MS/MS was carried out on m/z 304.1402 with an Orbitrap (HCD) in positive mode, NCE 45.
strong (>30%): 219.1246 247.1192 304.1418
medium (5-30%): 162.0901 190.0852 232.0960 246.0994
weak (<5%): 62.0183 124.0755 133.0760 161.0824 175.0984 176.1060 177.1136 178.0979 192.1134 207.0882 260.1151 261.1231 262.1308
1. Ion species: [M+H]+
2. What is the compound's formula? C14H17N5O3
3. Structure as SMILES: n1(C)c(=O)n(C)c(=O)c2c1nc1n(CC(C)=O)c(C)c(C)n21
